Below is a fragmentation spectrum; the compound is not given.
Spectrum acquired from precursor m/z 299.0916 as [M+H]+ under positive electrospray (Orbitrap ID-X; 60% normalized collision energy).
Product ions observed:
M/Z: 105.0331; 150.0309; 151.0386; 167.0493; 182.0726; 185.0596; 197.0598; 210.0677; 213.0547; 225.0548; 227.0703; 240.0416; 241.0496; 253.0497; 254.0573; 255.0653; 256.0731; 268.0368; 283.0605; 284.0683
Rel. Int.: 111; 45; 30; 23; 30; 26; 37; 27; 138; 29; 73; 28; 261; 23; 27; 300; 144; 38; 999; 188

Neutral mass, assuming [M+H]+: 299.0916 - 1.0073 = 298.0843 Da.
The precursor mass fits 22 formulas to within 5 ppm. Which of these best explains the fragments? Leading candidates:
C8H16FN4O5P +0.3 ppm, 95%
C17H14O5 +0.7 ppm, 99%
C15H16F2O2S +1.4 ppm, 97%
Coverage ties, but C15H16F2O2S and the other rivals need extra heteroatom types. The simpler C17H14O5 is right (+0.7 ppm; RDBE 11).
Sub-formulas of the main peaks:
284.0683 C16H12O5+, loss of a methyl radical (CH3)
283.0605 C16H11O5+, loss of CH4
268.0368 C15H8O5+, loss of C2H7
256.0731 C15H12O4+, loss of C2H3O
255.0653 C15H11O4+, loss of C2H4O
241.0496 C14H9O4+, loss of C3H6O
227.0703 C14H11O3+, loss of C3H4O2
Biosynthetic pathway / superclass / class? Shikimates and Phenylpropanoids; Flavonoids; Flavonols
Primary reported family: Zingiberaceae
Identity: 5-Hydroxy-3,7-dimethoxyflavone, C17H14O5, structure COc1cc(O)c2c(=O)c(OC)c(-c3ccccc3)oc2c1.
